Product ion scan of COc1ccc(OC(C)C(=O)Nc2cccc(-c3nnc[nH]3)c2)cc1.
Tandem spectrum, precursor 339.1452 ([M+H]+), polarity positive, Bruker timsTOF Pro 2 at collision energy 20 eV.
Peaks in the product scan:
DOMINANT [30-100%] at m/z 339.1452,161.0825,151.0756,215.0931,216.1009.
INTERMEDIATE [5-30%] at m/z 187.0984.
MINOR [0-5%] at m/z 124.0523,179.0713,119.0495,160.0749,123.0805.
CCS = 184.1
